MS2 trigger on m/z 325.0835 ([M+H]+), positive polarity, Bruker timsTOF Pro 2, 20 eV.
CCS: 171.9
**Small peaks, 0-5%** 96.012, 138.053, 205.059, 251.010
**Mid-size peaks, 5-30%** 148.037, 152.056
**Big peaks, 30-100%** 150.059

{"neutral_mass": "324.0755", "formula": "C12H15F3N2O3S", "fragments": "251.010 C8H6F3N2O2S+; 150.059 C5H12NO2S+; 148.037 C6H5F3N+", "groups": "amide; sulfonamide; benzene ring; aryl fluoride", "smiles": "CCCCS(=O)(=O)NCC(=O)Nc1ccc(F)c(F)c1F"}
